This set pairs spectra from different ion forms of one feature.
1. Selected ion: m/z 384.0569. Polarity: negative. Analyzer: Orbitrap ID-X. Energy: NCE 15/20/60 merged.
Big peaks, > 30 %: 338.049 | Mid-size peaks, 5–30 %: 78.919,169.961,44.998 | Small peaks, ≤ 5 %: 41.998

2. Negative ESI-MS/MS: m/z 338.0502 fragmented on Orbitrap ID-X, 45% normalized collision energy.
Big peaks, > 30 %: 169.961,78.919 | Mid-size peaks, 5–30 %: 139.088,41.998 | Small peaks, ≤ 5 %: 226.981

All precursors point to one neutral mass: 339.0587 from 384.0569 as [M+HCOO]-; 339.0575 from 338.0502 as [M-H]-.
1. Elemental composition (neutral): C14H18BrN3O2
2. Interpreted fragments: from the [M-H]- precursor, 226.981 C8H8BrN2O-; 169.961 C6H5BrN-; 139.088 C7H11N2O-; 78.919 Br-; 41.998 CNO-
3. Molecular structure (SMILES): NC(=O)C1CCN(CC(=O)Nc2ccc(Br)cc2)CC1
